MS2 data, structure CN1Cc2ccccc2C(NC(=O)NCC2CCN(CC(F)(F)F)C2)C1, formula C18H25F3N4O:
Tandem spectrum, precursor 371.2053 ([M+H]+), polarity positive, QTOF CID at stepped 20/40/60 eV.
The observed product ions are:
[371.206, 34]
[189.103, 35]
[183.111, 11]
[163.123, 17]
[146.097, 100]
[144.081, 82]
[131.073, 7]
[105.070, 8]
Collision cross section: 181.9
